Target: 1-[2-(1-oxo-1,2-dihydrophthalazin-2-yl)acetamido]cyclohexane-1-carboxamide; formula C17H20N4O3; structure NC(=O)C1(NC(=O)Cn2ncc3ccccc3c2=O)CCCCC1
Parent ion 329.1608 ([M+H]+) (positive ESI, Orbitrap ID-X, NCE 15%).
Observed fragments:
> 30 %	187.0504 [C10H7N2O2+]
5–30 %	284.1400 [C16H18N3O2+], 312.1350 [C17H18N3O3+], 98.0965 [C6H12N+]
≤ 5 %	159.0558 [C9H7N2O+]
